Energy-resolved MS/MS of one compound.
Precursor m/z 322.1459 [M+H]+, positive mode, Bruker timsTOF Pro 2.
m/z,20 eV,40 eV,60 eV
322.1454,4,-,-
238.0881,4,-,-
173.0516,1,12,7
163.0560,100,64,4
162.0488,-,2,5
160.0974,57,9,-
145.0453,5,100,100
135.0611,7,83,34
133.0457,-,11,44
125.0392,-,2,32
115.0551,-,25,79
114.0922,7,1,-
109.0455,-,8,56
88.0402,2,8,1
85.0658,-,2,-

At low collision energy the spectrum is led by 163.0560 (C10H8FO+); at high energy, 145.0453 (C10H6F+) takes over.
Formula	C17H20FNO4
Smiles	O=C(O)CN(C(=O)C1CC1c1cccc(F)c1)C1CCOCC1
Name	2-{1-[2-(3-fluorophenyl)cyclopropyl]-N-(oxan-4-yl)formamido}acetic acid
